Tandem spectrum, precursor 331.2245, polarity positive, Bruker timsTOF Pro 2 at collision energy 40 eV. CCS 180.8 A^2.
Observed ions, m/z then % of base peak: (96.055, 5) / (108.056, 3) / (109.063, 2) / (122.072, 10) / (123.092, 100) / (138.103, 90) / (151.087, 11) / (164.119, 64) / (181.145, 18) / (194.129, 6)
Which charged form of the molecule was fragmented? [M+H]+
Formula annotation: C17H26N6O
What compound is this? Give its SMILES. Cc1nn(C)c(C)c1CC(=O)NC(C)c1nnc2n1CCCCC2
